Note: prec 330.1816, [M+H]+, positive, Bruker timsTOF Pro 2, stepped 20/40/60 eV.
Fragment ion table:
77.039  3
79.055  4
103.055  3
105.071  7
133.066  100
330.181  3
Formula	C18H23N3O3
Smiles	Cc1noc(CC2(O)CCCN(Cc3ccc4c(c3)CCO4)C2)n1
